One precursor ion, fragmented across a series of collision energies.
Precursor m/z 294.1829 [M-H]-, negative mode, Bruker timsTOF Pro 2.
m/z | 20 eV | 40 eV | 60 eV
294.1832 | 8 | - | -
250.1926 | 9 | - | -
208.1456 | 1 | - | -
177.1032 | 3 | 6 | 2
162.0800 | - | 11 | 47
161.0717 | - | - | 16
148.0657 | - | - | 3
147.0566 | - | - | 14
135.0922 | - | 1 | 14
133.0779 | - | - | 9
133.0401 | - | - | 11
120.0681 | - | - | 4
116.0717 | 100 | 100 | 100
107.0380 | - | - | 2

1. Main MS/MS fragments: 162.0800 C9H10N2O-, 161.0717 C9H9N2O-, 147.0566 C8H7N2O-, 135.0922 C8H11N2-, 116.0717 C5H10NO2-
2. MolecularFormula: C15H25N3O3
3. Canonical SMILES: CCCN(CC(=O)O)C(=O)Cc1c(CC)nn(C)c1CC
4. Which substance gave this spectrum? 2-[2-(3,5-diethyl-1-methyl-1H-pyrazol-4-yl)-N-propylacetamido]acetic acid
